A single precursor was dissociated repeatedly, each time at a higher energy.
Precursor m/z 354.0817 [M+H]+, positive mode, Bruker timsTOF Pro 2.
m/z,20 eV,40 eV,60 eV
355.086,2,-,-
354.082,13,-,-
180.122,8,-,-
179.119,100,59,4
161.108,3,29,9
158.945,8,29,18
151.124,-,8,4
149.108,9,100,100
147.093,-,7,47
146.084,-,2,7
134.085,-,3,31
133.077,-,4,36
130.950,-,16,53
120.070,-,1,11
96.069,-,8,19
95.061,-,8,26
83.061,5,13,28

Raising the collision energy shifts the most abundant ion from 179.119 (C10H15N2O+) to 149.108 (C9H13N2+).
Question: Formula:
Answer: C15H20BrN3O2
Question: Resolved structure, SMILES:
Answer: Cn1ccnc1C(NCc1ccc(Br)o1)C1CCOCC1
Question: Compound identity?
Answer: [(5-bromofuran-2-yl)methyl][(1-methyl-1H-imidazol-2-yl)(oxan-4-yl)methyl]amine
